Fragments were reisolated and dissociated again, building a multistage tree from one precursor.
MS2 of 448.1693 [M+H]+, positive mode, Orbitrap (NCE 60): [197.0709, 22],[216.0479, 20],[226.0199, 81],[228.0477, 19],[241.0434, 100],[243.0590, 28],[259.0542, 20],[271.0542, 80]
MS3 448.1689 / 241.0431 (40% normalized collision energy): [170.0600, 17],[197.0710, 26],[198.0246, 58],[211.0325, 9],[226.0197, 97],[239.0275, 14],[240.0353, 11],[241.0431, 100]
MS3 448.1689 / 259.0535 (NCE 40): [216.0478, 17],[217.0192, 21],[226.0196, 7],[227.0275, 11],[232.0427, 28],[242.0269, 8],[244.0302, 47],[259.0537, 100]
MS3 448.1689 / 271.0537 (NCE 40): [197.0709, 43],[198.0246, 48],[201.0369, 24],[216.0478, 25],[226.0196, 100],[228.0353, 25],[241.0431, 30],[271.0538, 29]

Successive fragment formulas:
C25H26N3O3S+, minus C12H17NO2 gives C13H9N2OS+
C25H26N3O3S+, minus C12H15NO gives C13H11N2O2S+
C25H26N3O3S+, minus C11H15NO gives C14H11N2O2S+
Chemical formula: C25H25N3O3S. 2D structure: N(C(=O)Cn1cnc2scc(-c3ccc(OC)cc3)c2c1=O)c1c(CC)cccc1CC.
